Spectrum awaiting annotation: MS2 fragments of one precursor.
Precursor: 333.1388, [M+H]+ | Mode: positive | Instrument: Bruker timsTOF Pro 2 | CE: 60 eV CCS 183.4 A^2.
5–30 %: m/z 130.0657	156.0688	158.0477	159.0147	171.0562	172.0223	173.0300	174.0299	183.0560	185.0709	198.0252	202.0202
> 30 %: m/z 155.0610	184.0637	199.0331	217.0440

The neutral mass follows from [M+H]+ as 333.1388 - 1.0073 = 332.1315 Da.
Note: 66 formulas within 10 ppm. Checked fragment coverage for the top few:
C10H19F3N4O5 +2.3 ppm, 58%
C16H20N4O2S +2.5 ppm, 100%
C15H22ClFN2O3 +3.7 ppm, 44%
C14H22FN2O4P +4.2 ppm, 46%
C10H23Cl2FN6O +6.3 ppm, 40%
Result: C16H20N4O2S explains the most MS/MS signal at +2.5 ppm, RDBE 9.
Interpreting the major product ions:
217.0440 C11H9N2OS+, loss of C5H12N2O
202.0202 C10H6N2OS+, loss of C6H15N2O
199.0331 C11H7N2S+, loss of C5H14N2O2
198.0252 C11H6N2S+, loss of C5H15N2O2
173.0300 C10H7NS+, loss of C6H14N3O2
172.0223 C10H6NS+, loss of C6H15N3O2
159.0147 C9H5NS+, loss of C7H16N3O2
Assign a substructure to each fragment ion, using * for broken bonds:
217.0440 *C(=O)Nc1cccnc1-c1ccc(C)s1
202.0202 *C(=O)Nc1cccnc1-c1ccc(*)s1
173.0300 *c1cccnc1-c1ccc(C)s1
172.0223 *c1cccnc1-c1ccc(C)s1
Annotated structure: (2S)-N,N-dimethyl-2-({[2-(5-methylthiophen-2-yl)pyridin-3-yl]carbamoyl}amino)propanamide (C16H20N4O2S), c1ccc(NC(=O)NC(C)C(=O)N(C)C)c(-c2ccc(C)s2)n1
